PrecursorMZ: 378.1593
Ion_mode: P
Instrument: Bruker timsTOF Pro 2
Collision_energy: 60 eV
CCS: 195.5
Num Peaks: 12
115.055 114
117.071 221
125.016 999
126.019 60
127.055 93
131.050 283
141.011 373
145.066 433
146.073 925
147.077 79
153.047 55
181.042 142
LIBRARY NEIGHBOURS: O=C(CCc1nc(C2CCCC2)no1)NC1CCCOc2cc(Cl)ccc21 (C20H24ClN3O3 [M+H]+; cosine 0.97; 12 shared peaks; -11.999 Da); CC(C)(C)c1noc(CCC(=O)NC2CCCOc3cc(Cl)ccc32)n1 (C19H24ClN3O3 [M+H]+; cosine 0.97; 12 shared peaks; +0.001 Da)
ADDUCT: [M+H]+
CANDIDATE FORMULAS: C12H26F2N3O6P (-1.9 ppm), C10H29ClN7O2PS (-2.5 ppm), C19H24ClN3O3 (+3.7 ppm), C15H30Cl2FNO4 (-4.2 ppm), C19H27Cl2F2N (+8.4 ppm); 94 CHNOPSFCl formulas within 10 ppm
FORMULA: C19H24ClN3O3
NAME: N-(8-chloro-2,3,4,5-tetrahydro-1-benzoxepin-5-yl)-4-(3-propyl-1,2,4-oxadiazol-5-yl)butanamide
SMILES: N(C(=O)CCCc1nc(CCC)no1)C1CCCOc2cc(Cl)ccc21
